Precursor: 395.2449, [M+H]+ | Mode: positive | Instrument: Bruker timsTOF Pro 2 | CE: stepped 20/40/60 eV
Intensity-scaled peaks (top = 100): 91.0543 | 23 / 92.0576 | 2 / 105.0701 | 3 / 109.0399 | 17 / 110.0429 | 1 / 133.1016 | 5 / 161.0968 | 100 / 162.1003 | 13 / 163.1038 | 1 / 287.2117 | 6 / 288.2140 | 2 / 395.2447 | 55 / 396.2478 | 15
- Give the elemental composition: C23H30N4O2
- What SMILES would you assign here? CCCCc1ccc(C(=O)N2CCC3(CCN(C(=O)c4cc(C)n[nH]4)C3)C2)cc1
